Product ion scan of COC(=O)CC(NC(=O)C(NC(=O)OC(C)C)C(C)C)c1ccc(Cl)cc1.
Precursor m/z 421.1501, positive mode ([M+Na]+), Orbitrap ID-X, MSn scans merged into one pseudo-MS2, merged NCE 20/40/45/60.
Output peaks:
big peaks (over 30%): 421.1496 [C19H27ClN2NaO5+]. mid-size peaks (5 to 30%): 335.1129 [C15H21ClN2NaO3+]. small peaks (up to 5%): 84.0805 [C5H10N+]; 91.0538 [C7H7+].
